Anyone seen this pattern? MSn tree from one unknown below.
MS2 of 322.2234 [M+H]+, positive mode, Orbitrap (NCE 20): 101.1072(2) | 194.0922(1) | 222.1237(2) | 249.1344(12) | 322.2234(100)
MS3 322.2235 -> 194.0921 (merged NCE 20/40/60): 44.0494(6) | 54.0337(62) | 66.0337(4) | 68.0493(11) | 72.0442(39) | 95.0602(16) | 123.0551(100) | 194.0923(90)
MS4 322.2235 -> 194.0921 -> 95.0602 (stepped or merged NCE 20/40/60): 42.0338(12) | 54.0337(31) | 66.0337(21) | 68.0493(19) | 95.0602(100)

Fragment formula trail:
C16H28N5O2+ -(C7H16N2)-> C9H12N3O2+ -(C4H5NO2)-> C5H7N2+
What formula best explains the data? C16H27N5O2. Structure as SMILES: Cc1cc(C(=O)N2CCN(C)CC2)nn1CC(=O)NCC(C)C.
